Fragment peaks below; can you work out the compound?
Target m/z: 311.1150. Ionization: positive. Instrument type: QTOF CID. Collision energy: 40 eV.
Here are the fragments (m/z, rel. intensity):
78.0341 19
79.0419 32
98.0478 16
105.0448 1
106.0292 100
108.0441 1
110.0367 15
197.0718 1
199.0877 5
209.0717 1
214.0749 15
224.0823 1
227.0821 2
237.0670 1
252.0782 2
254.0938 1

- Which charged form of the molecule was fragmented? [M+H]+
- Predicted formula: C16H14N4O3
- Predicted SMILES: Cc1nnc(COc2ccc(NC(=O)c3ccncc3)cc2)o1
